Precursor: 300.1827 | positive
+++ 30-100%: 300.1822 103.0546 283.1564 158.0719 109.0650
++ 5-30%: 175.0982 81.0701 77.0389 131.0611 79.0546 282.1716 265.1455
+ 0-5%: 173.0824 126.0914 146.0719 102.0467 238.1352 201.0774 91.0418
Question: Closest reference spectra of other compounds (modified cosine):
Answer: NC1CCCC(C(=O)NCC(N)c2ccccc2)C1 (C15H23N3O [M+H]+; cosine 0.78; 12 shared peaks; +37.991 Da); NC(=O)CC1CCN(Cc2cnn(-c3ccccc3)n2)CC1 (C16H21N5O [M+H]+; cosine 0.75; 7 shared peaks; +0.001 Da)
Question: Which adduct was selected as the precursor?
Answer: [M+H]+
Question: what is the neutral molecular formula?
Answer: C16H21N5O
Question: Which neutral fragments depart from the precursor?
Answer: H3N (ammonia) to 283.1564
Question: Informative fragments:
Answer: 77.0389 = phenyl
Question: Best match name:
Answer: 2-{[(1-phenyl-1H-1,2,4-triazol-3-yl)methyl]amino}cyclohexane-1-carboxamide
Question: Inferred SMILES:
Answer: C(NC1CCCCC1C(N)=O)c1ncn(-c2ccccc2)n1
Question: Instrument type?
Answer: Bruker timsTOF Pro 2
Question: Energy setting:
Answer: 20/40/60 eV combined
Question: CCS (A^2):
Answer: 176.2
